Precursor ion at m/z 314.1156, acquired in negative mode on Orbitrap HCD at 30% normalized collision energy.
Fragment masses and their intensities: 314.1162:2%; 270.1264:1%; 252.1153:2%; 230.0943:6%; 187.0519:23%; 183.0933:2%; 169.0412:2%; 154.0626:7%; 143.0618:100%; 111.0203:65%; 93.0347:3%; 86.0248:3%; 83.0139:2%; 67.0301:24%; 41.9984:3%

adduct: [M-H]-
neutral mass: 315.1219
candidate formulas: C9H14F5N7 (-0.7 ppm), C12H24F2NO2PS (-1.5 ppm), C16H23ClFNS (+1.6 ppm), C16H17N3O4 (+3.1 ppm); 20 CHNOPSFCl formulas within 5 ppm
formula: C16H17N3O4
precursor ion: C16H16N3O4-
fragments: 230.0943 C12H12N3O2-, 154.0626 C6H8N3O2-, 143.0618 C9H7N2-, 86.0248 C3H4NO2-, 67.0301 C3H3N2-
smiles: O=C(O)CC1CN(C(=O)c2cncn2-c2ccccc2)CCO1
